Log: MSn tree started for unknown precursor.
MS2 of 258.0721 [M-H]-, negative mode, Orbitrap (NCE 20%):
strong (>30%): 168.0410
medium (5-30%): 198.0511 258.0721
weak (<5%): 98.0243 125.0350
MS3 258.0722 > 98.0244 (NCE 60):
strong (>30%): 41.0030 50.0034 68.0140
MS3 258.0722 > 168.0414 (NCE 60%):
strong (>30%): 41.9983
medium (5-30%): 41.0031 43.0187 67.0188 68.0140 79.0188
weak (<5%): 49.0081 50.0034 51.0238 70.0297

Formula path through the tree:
C9H12N3O6- -(C3H6O3)-> C6H6N3O3-
formula	C9H13N3O6
smiles	NC(=O)c1n[nH]c(C2OC(CO)C(O)C2O)c1O
name	Pyrazofurin
